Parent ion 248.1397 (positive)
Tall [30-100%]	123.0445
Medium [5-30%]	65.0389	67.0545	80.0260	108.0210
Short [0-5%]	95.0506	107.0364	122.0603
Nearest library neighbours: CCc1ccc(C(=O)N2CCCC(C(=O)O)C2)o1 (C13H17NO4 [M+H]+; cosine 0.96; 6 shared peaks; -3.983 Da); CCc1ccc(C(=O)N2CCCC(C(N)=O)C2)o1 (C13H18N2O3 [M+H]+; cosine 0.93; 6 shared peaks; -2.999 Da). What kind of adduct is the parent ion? [M+H]+. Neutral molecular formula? C13H17N3O2. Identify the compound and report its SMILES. CCc1ccc(C(=O)NC(C)Cn2cccn2)o1. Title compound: 5-ethyl-N-[1-(1H-pyrazol-1-yl)propan-2-yl]furan-2-carboxamide. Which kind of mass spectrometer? Bruker timsTOF Pro 2. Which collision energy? 60 eV. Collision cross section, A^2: 157.2.
